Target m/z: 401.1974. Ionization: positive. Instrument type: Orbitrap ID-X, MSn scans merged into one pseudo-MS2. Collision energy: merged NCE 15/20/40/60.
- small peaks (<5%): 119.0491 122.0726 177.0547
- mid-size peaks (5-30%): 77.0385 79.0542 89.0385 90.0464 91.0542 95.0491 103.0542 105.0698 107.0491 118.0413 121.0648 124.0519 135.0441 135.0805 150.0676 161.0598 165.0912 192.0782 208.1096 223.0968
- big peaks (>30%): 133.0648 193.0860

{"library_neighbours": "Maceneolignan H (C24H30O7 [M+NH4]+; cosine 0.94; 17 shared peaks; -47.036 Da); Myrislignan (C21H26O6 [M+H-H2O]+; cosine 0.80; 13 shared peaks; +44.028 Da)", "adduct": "[M+H-H2O]+", "neutral_mass": "418.1992", "candidate_formulas": "C16H27F5N4O3 (+0.9 ppm), C23H30O7 (+3.7 ppm), C21H32F2O4S (+4.2 ppm), C18H37Cl2FN2OS (+4.6 ppm); 62 CHNOPSFCl formulas within 5 ppm", "formula": "C23H30O7", "precursor_ion": "C23H29O6+", "fragments": "193.0860 C11H13O3+; 133.0648 C9H9O+; 118.0413 C8H6O+", "class": "Lignans, neolignans and related compounds", "name": "2-(4-Allyl-2,6-dimethoxyphenoxy)-1-(3,4,5-trimethoxyphenyl)-1-propanol", "smiles": "C=CCc1cc(OC)c(OC(C)C(O)c2cc(OC)c(OC)c(OC)c2)c(OC)c1"}
